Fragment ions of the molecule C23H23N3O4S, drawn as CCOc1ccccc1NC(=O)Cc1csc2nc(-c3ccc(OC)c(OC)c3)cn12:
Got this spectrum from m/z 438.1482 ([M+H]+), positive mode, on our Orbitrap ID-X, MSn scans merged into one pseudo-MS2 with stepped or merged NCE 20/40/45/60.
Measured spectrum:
mz 162.055 intensity 187; mz 177.078 intensity 205; mz 257.038 intensity 205; mz 258.046 intensity 450; mz 259.054 intensity 237; mz 274.077 intensity 1000; mz 301.064 intensity 410; mz 438.148 intensity 571
